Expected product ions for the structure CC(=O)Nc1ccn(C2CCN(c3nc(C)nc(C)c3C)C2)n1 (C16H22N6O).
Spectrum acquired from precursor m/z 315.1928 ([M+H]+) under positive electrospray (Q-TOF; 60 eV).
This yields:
80.051 577
93.058 455
108.082 476
117.059 497
121.077 500
150.104 625
160.088 545
190.135 999
Collision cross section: 167.4
